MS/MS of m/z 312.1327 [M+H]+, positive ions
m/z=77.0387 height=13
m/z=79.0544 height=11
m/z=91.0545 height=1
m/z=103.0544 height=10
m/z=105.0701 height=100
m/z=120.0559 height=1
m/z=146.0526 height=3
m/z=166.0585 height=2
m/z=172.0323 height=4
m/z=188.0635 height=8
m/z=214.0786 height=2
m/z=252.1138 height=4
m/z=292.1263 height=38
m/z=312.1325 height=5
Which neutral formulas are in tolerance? C15H16F3N3O (+2.8 ppm), C12H17N5O5 (+7.9 ppm), C12H20F3N3OS (-8.0 ppm); 35 CHNOPSFCl formulas within 10 ppm. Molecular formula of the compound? C15H16F3N3O. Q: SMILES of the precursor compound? CC(CC(=O)Nc1cn(C)nc1C(F)(F)F)c1ccccc1. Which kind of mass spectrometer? Bruker timsTOF Pro 2. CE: stepped 20/40/60 eV. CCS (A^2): 169.0.
